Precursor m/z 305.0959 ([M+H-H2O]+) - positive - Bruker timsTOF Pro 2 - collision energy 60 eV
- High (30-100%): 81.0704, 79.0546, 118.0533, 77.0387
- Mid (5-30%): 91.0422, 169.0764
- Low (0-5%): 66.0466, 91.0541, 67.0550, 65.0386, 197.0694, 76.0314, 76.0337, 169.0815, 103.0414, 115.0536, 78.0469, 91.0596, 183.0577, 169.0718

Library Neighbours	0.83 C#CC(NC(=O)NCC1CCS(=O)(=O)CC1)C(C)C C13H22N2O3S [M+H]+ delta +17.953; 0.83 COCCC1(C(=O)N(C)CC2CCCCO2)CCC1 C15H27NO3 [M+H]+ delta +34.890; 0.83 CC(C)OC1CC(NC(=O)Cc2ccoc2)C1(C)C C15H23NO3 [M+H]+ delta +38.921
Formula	C15H18N2O4S
Fragments	169.0764 C11H9N2+; 118.0533 C7H6N2+; 81.0704 C6H9+; 79.0546 C6H7+; 77.0387 C6H5+
Diagnostic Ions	77.0387 = phenyl
Smiles	CS(=O)(=O)c1ccc(-c2noc(CC3(O)CCCC3)n2)cc1
